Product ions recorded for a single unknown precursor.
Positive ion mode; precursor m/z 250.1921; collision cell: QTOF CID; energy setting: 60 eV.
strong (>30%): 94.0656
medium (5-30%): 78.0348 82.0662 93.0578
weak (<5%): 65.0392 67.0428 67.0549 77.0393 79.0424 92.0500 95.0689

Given [M+H]+, one obtains M = 250.1921 - 1.0073 = 249.1848 Da.
Even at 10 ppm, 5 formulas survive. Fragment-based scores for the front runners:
C11H24FN3O2 -1.7 ppm, 11%
C14H23N3O +2.9 ppm, 97%
C12H28NO2P -3.8 ppm, 0%
C13H28ClNO -4.5 ppm, 0%
C7H20FN9 +9.0 ppm, 20%
The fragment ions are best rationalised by C14H23N3O (delta +2.9 ppm, RDBE 5).
Main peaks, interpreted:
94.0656 C6H8N+, loss of C8H16N2O
93.0578 C6H7N+, loss of C8H17N2O
82.0662 C5H8N+, loss of C9H16N2O
78.0348 C5H4N+, loss of C9H20N2O
77.0393 C6H5+, loss of C8H19N3O
Fragment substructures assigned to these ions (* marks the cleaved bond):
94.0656 *Cc1ccn(C)c1
93.0578 *Cc1ccn(C)c1
82.0662 *c1ccn(C)c1
78.0348 *c1ccn(C)c1
Verdict: Cn1ccc(CNC(=O)NC2(C)CCCCC2)c1 (formula C14H23N3O).
